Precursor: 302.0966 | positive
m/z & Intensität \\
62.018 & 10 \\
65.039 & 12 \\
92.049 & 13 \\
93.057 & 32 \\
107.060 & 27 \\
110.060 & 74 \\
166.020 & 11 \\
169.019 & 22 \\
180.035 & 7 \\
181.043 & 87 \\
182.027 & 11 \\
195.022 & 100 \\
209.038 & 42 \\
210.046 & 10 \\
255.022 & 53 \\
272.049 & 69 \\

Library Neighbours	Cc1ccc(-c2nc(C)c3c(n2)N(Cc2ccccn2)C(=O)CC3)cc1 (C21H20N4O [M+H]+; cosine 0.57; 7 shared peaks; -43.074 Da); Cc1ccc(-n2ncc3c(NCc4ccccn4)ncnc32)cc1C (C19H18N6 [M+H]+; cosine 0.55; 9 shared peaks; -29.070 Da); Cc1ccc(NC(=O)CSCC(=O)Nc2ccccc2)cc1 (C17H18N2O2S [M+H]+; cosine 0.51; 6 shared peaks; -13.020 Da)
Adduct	[M+H]+
Formula	C15H15N3O2S
Smiles	COc1ccc(OC)c2sc(NCc3ccccn3)nc12
Instrument	Orbitrap ID-X
Collision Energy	NCE 60
